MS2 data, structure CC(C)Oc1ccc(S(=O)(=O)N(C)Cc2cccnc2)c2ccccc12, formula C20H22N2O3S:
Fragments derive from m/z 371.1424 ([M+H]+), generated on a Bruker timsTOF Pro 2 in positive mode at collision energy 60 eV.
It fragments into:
s (over 30%) at m/z 79.042, 93.057, 107.061, 121.076.
m (5 to 30%) at m/z 80.050, 94.065, 115.055, 143.050.
Ion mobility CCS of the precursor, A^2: 194.4
